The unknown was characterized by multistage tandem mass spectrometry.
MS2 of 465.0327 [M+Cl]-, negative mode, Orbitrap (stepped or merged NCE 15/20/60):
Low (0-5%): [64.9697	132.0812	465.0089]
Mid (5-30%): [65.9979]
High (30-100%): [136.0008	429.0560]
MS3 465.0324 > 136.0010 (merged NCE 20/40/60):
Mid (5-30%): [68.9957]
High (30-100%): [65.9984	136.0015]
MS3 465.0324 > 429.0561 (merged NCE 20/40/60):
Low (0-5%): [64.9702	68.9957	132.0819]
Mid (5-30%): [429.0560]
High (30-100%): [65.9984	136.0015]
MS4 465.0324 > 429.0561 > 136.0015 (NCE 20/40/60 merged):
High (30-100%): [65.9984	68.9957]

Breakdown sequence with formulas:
C18H17ClF3N2O3S2- -(C14H16ClNO2S2)-> C4HF3NO-
C18H17ClF3N2O3S2- -(ClH)-> C18H16F3N2O3S2- -(C14H15NO2S2)-> C4HF3NO-
Formula	C18H17F3N2O3S2
Smiles	Cc1sc(-c2cc(C(F)(F)F)on2)cc1S(=O)(=O)NCC(C)c1ccccc1
